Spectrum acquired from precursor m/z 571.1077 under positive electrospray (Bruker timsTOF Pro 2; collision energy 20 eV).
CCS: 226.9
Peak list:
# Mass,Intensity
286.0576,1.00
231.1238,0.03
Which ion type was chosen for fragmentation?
[2M+H]+
Identify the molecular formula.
C12H15NO3S2
Determine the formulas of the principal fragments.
286.0576 C12H16NO3S2+
